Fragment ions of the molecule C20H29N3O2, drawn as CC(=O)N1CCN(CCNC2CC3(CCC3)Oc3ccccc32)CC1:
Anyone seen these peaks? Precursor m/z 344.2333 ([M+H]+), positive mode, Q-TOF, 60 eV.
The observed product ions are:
strong (>30%): 91.0546 [C7H7+] 107.0496 [C7H7O+] 131.0494 [C9H7O+]
medium (5-30%): 77.0390 [C6H5+] 79.0546 [C6H7+] 103.0546 [C8H7+] 112.0759 [C6H10NO+] 113.1078 [C6H13N2+] 115.0546 [C9H7+] 117.0702 [C9H9+] 127.0545 [C10H7+] 144.0573 145.0651 [C10H9O+]
weak (<5%): 129.0701 [C10H9+] 130.0775 [C10H10+] 158.0727
CCS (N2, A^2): 181.4
